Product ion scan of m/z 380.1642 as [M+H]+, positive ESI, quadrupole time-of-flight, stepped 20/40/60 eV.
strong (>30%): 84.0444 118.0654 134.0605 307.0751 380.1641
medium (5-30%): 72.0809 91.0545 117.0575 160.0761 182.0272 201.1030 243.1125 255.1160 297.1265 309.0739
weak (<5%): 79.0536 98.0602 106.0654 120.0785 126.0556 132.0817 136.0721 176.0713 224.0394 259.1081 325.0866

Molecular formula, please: C18H25N3O4S
Which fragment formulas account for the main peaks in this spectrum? 307.0751 C14H15N2O4S+; 160.0761 C10H10NO+; 134.0605 C8H8NO+; 118.0654 C8H8N+; 84.0444 C4H6NO+
Marker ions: 91.0545 = benzyl/tropylium
Please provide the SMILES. CCN(CC)S(=O)(=O)c1ccc2c(c1)CCN2C(=O)CC1CCC(=O)N1
